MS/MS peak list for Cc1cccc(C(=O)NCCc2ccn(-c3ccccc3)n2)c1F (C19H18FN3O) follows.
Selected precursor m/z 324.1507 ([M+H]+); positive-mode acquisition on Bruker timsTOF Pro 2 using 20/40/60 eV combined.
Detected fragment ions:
#mz,int,ion
83.0292,12,
91.0543,3,C7H7+
109.0451,43,C7H6F+
137.0403,100,C8H6FO+
144.0813,2,C10H10N+
171.0924,56,
324.1512,53,C19H19FN3O+
CCS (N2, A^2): 175.9
